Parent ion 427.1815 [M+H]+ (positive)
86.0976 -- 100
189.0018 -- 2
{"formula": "C19H27FN4O4S", "rdbe": "8", "smiles": "CCN(CC)Cc1nc(C2(NS(=O)(=O)c3ccc(OC)c(F)c3)CCCC2)no1", "name": "N-(1-{5-[(diethylamino)methyl]-1,2,4-oxadiazol-3-yl}cyclopentyl)-3-fluoro-4-methoxybenzene-1-sulfonamide", "instrument": "Bruker timsTOF Pro 2", "collision_energy": "40 eV", "ccs": "198.6"}
